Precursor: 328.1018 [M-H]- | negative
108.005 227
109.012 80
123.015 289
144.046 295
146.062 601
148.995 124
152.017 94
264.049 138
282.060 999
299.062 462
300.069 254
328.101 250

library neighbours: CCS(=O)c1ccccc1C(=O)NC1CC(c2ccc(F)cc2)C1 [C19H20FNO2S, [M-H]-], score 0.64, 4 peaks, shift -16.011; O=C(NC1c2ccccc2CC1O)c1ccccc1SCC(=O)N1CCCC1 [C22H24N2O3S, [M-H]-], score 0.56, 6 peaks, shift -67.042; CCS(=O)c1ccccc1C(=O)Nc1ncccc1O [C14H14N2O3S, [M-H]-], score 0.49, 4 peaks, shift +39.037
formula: C18H19NO3S
fragments: 299.062 C16H13NO3S-; 282.060 C16H12NO2S-; 146.062 C9H8NO-
smiles: CCS(=O)c1ccccc1C(=O)NC1c2ccccc2CC1O
instrument: Bruker timsTOF Pro 2
collision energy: stepped 20/40/60 eV
ccs: 177.4
